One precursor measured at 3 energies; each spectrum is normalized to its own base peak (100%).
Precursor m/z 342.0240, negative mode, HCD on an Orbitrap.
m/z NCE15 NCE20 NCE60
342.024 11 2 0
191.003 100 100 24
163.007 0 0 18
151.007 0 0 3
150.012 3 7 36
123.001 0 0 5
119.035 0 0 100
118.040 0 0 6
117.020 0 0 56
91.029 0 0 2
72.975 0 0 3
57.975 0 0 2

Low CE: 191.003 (C7H3N4OS-) most intense. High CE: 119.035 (C5H3N4-) most intense.
Adduct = [M-H]-
Fragments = 191.003 C7H3N4OS-, 163.007 C6H3N4S-, 150.012 C6H4N3S-, 119.035 C5H3N4-, 117.020 C5HN4-
Formula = C13H9N7OS2
Smiles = O=C(CSc1ncnc2nc[nH]c12)Nc1cccc2nsnc12
Name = N-(2,1,3-benzothiadiazol-4-yl)-2-(9H-purin-6-ylsulfanyl)acetamide
